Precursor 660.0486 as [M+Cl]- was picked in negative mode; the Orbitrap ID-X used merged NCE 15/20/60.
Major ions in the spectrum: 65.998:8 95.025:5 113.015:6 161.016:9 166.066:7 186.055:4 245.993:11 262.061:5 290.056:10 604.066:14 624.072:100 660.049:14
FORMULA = C26H17ClF9N3O3
FRAGMENTS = 624.072 C26H16ClF9N3O3-; 604.066 C26H15ClF8N3O3-; 166.066 C12H8N-; 113.015 C4H2FN2O-; 65.998 C3NO-
SMILES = O=C(CNC(=O)c1ccc(C2=NOC(c3cc(Cl)cc(C(F)(F)F)c3)(C(F)(F)F)C2)c2ccccc12)NCC(F)(F)F
NAME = Afoxolaner
